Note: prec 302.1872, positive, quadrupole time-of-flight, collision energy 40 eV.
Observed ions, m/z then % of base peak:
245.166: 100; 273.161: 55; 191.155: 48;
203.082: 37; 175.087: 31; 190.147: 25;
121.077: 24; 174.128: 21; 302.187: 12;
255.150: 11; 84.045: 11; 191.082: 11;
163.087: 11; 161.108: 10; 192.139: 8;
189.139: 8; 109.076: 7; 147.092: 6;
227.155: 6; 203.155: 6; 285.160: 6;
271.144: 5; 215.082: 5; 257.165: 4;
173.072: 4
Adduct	[M+H]+
Neutral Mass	301.1790
Formula	C17H23N3O2
Precursor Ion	C17H24N3O2+
Smiles	O=C1CC(C(=O)Nc2cccc(N3CCCCCC3)c2)CN1
